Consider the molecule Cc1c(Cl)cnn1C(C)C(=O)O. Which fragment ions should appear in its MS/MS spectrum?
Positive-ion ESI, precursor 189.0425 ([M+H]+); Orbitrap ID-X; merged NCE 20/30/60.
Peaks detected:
> 30 % | 143.037 [C6H8ClN2+]
5–30 % | 67.041 80.049 117.021 [C4H6ClN2+] 189.043 [C7H10ClN2O2+]
≤ 5 % | 42.034 54.034 74.999 75.995 81.057 102.010 107.060 [C6H7N2+] 108.068 [C6H8N2+]
